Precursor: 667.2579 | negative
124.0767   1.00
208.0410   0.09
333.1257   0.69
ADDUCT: [2M-H]-
FORMULA: C17H19FN2O4
SMILES: CC(C)(C)c1cc(C(=O)NC(CC(=O)O)c2ccc(F)cc2)no1
INSTRUMENT: Bruker timsTOF Pro 2
COLLISION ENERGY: 40 eV
CCS: 246.2
